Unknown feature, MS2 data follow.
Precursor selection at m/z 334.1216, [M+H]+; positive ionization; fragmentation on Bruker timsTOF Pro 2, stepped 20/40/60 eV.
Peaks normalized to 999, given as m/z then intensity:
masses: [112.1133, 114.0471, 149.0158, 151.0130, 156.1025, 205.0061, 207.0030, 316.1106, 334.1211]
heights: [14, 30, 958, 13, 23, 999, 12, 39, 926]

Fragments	316.1106 C18H19ClNO2+; 205.0061 C11H6ClO2+; 149.0158 C9H6Cl+
Formula	C18H20ClNO3
Rdbe	9
Groups	amide; alcohol; benzene ring; piperidine; furan; aryl chloride
Smiles	O=C(c1ccc(-c2ccccc2Cl)o1)N1CCCC(CCO)C1
